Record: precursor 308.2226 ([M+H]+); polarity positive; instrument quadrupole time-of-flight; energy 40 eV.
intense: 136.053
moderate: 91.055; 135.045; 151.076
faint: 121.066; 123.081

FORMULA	C18H29NO3
SMILES	COc1cccc(CNC2CCC(O)(C(C)C)CC2)c1OC
